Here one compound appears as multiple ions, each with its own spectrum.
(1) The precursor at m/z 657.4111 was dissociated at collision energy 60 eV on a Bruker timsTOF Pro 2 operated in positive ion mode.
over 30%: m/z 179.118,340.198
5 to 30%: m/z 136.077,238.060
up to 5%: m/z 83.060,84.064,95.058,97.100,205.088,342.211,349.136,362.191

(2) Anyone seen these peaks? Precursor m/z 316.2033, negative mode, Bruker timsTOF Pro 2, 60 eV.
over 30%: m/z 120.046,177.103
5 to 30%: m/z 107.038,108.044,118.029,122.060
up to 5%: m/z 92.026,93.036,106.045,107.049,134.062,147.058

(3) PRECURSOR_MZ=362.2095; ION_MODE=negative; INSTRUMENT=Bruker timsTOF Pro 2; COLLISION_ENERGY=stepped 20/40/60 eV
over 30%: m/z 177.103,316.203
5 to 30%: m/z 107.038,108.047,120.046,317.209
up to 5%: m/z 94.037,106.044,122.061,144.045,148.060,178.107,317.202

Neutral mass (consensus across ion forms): 317.2109 from 657.4111 as [2M+Na]+, 317.2106 from 316.2033 as [M-H]-, 317.2113 from 362.2095 as [M+HCOO]-
What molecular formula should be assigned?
C18H27N3O2
What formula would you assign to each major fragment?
from the [M-H]- precursor, 177.103 C10H13N2O-, 122.060 C7H8NO-, 120.046 C7H6NO-, 108.044 C6H6NO-, 107.038 C6H5NO-
Top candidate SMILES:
CC1(C)CCCC1NC(=O)N1CCN(c2cccc(O)c2)CC1
